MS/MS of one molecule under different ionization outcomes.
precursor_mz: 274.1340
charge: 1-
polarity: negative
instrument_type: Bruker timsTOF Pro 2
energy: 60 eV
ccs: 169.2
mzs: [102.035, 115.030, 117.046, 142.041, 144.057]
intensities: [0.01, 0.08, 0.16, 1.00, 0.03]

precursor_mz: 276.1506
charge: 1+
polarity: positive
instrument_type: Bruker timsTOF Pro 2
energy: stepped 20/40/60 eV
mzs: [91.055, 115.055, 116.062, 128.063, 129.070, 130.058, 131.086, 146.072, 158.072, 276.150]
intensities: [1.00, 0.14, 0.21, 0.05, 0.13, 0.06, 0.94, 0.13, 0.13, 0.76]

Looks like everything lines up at 275.1413 from 274.1340 as [M-H]-; 275.1433 from 276.1506 as [M+H]+ neutral.
Q: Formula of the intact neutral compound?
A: C18H17N3
Q: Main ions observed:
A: from the [M+H]+ precursor, 131.086 C10H11+, 129.070 C10H9+, 116.062 C9H8+, 115.055 C9H7+, 91.055 C7H7+
Q: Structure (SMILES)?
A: c1cccc(C(Nc2ncnc3ccccc23)C2CC2)c1
